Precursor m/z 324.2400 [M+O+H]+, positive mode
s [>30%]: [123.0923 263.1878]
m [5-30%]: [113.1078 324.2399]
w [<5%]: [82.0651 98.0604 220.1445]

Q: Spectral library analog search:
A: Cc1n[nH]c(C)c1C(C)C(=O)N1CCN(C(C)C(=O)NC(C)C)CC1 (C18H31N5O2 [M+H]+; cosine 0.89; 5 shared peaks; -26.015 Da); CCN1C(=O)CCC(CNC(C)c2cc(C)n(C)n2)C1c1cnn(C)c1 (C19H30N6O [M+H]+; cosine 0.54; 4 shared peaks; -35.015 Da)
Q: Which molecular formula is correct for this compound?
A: C16H29N5O
Q: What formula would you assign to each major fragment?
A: 263.1878 C14H23N4O+, 123.0923 C7H11N2+, 113.1078 C6H13N2+
Q: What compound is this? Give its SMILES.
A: Cc1n[nH]c(C)c1C(C)C(=O)N1CCN(CCN(C)C)CC1
Q: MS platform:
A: Bruker timsTOF Pro 2
Q: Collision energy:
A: stepped 20/40/60 eV
Q: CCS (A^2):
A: 182.4
